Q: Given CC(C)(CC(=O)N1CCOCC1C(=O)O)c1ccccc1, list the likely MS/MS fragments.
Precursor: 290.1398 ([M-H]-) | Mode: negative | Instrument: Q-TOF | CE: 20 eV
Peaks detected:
           Ion m/z relative abundance
          130.0507                431
          159.0812                 58
          177.0920                999
          290.1394                180
CCS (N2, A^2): 173.3
